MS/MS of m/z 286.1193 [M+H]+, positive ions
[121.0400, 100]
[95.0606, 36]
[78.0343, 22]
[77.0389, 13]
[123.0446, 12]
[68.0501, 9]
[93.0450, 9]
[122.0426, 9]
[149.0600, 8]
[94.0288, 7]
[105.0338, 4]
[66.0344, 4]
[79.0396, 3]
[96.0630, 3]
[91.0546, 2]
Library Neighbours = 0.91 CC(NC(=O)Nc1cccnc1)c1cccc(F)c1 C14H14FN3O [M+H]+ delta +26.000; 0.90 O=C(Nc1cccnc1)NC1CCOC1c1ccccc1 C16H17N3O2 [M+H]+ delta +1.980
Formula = C15H15N3O3
Fragments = 123.0446 C7H7O2+; 121.0400 C6H5N2O+; 95.0606 C5H7N2+; 78.0343 C5H4N+; 77.0389 C6H5+
Diagnostic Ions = 91.0546 = benzyl/tropylium; 77.0389 = phenyl
Rdbe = 10
Groups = urea, benzene ring, pyridine
Smiles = O=C(NCc1ccc2c(c1)OCCO2)Nc1cccnc1
Instrument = Bruker timsTOF Pro 2
Collision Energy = 60 eV
Ccs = 170.3
